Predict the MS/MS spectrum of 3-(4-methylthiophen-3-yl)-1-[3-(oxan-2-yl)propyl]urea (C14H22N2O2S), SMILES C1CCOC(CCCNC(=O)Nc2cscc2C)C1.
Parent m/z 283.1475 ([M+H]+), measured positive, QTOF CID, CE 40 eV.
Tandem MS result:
114.0376 (100)
81.0574 (38)
80.0496 (15)
127.1122 (7)
109.1011 (6)
152.1077 (6)
67.0543 (5)
